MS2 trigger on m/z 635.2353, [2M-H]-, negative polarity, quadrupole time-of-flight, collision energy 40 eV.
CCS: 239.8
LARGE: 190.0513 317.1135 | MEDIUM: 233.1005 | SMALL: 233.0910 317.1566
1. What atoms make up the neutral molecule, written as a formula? C16H18N2O5
2. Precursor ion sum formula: C32H35N4O10-
3. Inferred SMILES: c1cccc2c1CN(CC(=O)N1CCOC(CC(=O)O)C1)C2=O
